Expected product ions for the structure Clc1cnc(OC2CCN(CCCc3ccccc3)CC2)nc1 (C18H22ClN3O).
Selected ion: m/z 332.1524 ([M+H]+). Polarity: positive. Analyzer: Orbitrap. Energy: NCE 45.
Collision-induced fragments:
m/z 44.0493:61(C2H6N+) 70.0648:9(C4H8N+) 84.0804:6(C5H10N+) 91.0537:21(C7H7+) 98.0960:100(C6H12N+) 148.1117:20(C10H14N+) 202.1586:45(C14H20N+) 332.1522:31(C18H23ClN3O+)
